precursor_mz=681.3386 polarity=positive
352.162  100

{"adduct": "[2M+Na]+", "neutral_mass": "329.1739", "formula": "C18H23N3O3", "instrument": "Bruker timsTOF Pro 2", "collision_energy": "60 eV", "ccs": "263.3"}
